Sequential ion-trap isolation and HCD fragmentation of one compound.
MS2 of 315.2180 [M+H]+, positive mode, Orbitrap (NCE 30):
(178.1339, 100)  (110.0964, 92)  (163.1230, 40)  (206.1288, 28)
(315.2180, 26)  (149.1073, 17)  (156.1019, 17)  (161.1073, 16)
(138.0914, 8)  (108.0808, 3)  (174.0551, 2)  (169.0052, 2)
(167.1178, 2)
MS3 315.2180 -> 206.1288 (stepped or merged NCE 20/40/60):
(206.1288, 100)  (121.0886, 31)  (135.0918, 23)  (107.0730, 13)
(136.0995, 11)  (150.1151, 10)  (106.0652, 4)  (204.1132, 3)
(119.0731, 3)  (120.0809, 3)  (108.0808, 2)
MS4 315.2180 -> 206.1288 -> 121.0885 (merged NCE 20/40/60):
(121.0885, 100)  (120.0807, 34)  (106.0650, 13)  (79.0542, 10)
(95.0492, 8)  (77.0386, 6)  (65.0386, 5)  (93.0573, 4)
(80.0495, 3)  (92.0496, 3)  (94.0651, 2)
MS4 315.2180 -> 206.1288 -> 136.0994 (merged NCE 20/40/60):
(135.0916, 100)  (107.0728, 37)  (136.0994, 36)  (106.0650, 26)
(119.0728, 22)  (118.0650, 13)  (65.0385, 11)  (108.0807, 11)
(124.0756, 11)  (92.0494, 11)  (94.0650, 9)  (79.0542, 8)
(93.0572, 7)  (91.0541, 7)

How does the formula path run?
C18H27N4O+ -(C7H11N)-> C11H16N3O+ -(C3H5N2O)-> C8H11N+
C18H27N4O+ -(C7H11N)-> C11H16N3O+ -(C3H4NO)-> C8H12N2+
Deduce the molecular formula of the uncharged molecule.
C18H26N4O
Identify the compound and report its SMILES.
CN(C)c1nccc2c1CN(C(=O)C13CCCC1NCC3)CC2
